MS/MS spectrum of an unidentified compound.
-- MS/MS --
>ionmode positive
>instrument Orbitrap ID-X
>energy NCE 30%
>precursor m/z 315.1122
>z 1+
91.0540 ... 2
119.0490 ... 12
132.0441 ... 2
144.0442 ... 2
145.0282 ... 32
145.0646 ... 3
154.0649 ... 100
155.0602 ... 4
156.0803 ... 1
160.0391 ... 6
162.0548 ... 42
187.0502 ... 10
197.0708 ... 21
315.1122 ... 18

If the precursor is [M+H]+, then M = 315.1122 - 1.0073 = 314.1049 Da.
Of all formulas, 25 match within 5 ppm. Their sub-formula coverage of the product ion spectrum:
C10H12F2N8O2 -0.7 ppm, 100%
C15H15ClN6 +0.8 ppm, 54%
C20H14N2O2 -1.9 ppm, 100%
C11H16FN6O2P -2.3 ppm, 100%
C13H11FN8O +3.0 ppm, 62%
Result: C20H14N2O2 (-1.9 ppm, RDBE 15). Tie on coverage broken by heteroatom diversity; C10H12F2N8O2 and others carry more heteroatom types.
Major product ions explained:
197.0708 C12H9N2O+, loss of C8H6O
187.0502 C10H7N2O2+, loss of C10H8
162.0548 C9H8NO2+, loss of C11H7N
160.0391 C9H6NO2+, loss of C11H9N
154.0649 C11H8N+, loss of C9H7NO2
145.0282 C9H5O2+, loss of C11H10N2
119.0490 C8H7O+, loss of C12H8N2O
The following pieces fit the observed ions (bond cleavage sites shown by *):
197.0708 *C(=O)NN=Cc1cccc2ccccc12
187.0502 *C=NNC(=O)c1cc2ccccc2o1
162.0548 *NC(=O)c1cc2ccccc2o1
160.0391 *NC(=O)c1cc2ccccc2o1
Verdict: O=C(NN=Cc1cccc2ccccc12)c1cc2ccccc2o1 (formula C20H14N2O2).
